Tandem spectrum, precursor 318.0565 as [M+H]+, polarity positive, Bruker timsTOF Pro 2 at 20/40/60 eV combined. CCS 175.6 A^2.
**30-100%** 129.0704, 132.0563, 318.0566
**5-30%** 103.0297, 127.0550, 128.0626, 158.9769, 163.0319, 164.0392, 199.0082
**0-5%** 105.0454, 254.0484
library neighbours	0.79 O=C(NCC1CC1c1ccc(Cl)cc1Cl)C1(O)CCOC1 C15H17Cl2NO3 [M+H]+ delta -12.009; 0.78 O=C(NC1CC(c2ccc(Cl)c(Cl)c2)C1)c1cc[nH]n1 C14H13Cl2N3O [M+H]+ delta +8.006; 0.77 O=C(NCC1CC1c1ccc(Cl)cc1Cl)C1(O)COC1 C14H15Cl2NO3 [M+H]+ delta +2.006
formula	C16H13Cl2N3
precursor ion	C16H14Cl2N3+
fragments	199.0082 C10H9Cl2+, 164.0392 C10H9Cl+, 132.0563 C7H6N3+, 129.0704 C10H9+, 103.0297 C6H3N2+
smiles	n1c(C#N)cccc1N1CCc2c(Cl)cc(Cl)cc2C1C
